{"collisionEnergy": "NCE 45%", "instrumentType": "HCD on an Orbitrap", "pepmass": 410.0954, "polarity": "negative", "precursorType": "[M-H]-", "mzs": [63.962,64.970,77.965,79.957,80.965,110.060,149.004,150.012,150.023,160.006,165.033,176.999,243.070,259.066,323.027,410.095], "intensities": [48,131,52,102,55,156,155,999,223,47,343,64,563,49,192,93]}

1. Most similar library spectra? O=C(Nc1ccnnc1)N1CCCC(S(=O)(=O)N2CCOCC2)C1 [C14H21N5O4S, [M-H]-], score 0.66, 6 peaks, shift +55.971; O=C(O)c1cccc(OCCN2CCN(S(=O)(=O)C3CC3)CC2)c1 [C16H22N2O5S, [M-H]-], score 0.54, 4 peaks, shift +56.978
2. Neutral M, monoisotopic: 411.1035
3. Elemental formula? C16H21N5O4S2
4. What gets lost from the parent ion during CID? C4H9NO (morpholine) to 323.027
5. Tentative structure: O=C(Nc1cccc2nsnc12)C1CCN(S(=O)(=O)N2CCOCC2)CC1
6. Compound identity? N-(2,1,3-BENZOTHIADIAZOL-4-YL)-1-(MORPHOLINE-4-SULFONYL)PIPERIDINE-4-CARBOXAMIDE
